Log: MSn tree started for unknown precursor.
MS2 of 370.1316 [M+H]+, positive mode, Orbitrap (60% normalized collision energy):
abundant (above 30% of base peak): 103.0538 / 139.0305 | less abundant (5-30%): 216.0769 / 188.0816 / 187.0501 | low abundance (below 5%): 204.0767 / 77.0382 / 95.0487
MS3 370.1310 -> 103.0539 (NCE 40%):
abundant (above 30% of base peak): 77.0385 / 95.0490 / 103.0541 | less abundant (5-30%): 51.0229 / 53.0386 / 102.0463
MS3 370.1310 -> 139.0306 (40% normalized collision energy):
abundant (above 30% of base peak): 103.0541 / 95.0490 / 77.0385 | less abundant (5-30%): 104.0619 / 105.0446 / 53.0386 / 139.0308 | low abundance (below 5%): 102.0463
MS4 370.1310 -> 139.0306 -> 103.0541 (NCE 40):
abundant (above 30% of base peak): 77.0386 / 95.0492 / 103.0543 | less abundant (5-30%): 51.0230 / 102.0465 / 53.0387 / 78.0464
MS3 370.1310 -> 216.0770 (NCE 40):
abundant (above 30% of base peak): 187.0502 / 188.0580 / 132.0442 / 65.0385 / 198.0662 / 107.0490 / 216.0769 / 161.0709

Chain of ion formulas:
C20H21ClN3O2+ -(C12H14ClN3O2)-> C8H7+
C20H21ClN3O2+ -(C12H13N3O2)-> C8H8Cl+ -(ClH)-> C8H7+
C20H21ClN3O2+ -(C9H11Cl)-> C11H10N3O2+
Question: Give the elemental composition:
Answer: C20H20ClN3O2
Question: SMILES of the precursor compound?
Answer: O=c1c(NCCc2ccc(Cl)cc2)nccn1-c1ccccc1OCC
Question: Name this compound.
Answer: 3-{[2-(4-chlorophenyl)ethyl]amino}-1-(2-ethoxyphenyl)-1,2-dihydropyrazin-2-one
